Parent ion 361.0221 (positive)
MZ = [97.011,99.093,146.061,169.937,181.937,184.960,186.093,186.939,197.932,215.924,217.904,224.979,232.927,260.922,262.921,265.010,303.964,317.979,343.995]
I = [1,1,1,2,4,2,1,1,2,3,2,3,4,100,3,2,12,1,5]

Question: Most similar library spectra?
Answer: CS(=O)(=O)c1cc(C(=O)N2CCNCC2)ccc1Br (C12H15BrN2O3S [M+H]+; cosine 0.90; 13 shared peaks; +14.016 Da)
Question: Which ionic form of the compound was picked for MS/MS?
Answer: [M+H]+
Question: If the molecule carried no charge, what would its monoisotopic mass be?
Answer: 360.0143
Question: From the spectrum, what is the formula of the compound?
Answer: C13H17BrN2O3S
Question: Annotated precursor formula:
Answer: C13H18BrN2O3S+
Question: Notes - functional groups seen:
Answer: amide; sulfone; secondary amine; benzene ring; piperazine; aryl bromide
Question: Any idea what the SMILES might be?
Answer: CC1CN(C(=O)c2ccc(Br)c(S(C)(=O)=O)c2)CCN1
Question: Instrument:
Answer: Bruker timsTOF Pro 2
Question: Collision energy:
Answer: 40 eV
Question: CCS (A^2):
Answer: 180.3
